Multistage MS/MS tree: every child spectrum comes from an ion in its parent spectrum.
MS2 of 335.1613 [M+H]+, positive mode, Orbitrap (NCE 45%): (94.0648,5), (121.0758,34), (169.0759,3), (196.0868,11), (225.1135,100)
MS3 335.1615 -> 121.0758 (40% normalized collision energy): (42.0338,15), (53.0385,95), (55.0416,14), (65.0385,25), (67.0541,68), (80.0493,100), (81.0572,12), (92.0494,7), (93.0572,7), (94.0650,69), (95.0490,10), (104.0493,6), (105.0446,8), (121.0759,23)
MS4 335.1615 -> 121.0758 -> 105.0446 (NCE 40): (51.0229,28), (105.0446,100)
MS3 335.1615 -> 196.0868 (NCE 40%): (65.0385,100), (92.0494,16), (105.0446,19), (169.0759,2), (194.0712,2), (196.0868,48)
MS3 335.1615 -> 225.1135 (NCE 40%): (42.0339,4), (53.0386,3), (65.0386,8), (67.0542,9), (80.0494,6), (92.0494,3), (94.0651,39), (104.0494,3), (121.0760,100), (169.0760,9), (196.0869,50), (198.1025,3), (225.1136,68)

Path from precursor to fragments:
C18H19N6O+ -(C11H10N4O)-> C7H9N2+ -(CH4)-> C6H5N2+
C18H19N6O+ -(C6H9N3O)-> C12H10N3+
C18H19N6O+ -(C5H6N2O)-> C13H13N4+
Q: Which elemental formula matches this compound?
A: C18H18N6O
Q: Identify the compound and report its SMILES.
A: c12c(nc(-c3cccnc3)nc1NCc1nc(C3CC3)no1)CCC2
